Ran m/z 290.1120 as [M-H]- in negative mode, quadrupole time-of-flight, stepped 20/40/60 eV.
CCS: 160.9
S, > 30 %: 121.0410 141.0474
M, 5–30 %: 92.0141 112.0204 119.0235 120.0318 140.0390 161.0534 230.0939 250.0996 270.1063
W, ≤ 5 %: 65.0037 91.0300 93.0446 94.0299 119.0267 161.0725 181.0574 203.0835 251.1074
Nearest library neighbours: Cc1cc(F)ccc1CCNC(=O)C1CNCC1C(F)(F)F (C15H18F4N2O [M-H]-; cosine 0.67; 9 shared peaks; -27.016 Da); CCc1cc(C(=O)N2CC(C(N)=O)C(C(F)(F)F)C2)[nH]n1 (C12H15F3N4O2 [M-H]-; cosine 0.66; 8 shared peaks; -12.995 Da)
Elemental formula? C12H16F3N3O2
Annotate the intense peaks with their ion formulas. 270.1063 C12H14F2N3O2-; 250.0996 C12H13FN3O2-; 230.0939 C12H12N3O2-; 161.0534 C6H7F2N2O-; 141.0474 C6H6FN2O-; 140.0390 C6H5FN2O-; 121.0410 C6H5N2O-; 92.0141 C5H2NO-
Structure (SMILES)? Cc1noc(C)c1CNC(=O)C1CNCC1C(F)(F)F
Q: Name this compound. (3S,4S)-N-[(3,5-dimethyl-1,2-oxazol-4-yl)methyl]-4-(trifluoromethyl)pyrrolidine-3-carboxamide
